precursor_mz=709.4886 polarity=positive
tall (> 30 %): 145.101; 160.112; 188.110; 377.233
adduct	[2M+H]+
formula	C21H30N4O
precursor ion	C42H61N8O2+
rdbe	9
groups	urea, benzene ring, pyrrolidine, pyrazole
smiles	Cc1nn(C)c(C)c1CCCNC(=O)N1CCC(c2ccccc2)C1C
instrument	Bruker timsTOF Pro 2
collision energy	60 eV
ccs	261.7
